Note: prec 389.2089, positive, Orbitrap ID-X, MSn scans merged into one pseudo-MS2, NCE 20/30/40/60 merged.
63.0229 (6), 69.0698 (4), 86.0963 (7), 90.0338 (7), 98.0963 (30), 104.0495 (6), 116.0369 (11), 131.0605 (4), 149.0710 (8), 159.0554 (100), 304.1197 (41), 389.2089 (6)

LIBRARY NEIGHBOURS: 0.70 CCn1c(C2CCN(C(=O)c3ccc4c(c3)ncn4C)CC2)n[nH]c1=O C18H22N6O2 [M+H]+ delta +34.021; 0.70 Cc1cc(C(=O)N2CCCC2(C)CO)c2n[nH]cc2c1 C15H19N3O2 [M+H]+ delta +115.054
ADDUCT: [M+H]+
FORMULA: C22H24N6O
FRAGMENTS: 304.1197 C17H14N5O+; 159.0554 C9H7N2O+; 116.0369 C7H4N2+; 98.0963 C6H12N+; 86.0963 C5H12N+
CLASS: Organoheterocyclic compounds / Benzimidazoles
SMILES: CC1CCCN1Cc1nc2ccc(NC(=O)c3ccc4c(cnn4C)c3)cc2[nH]1
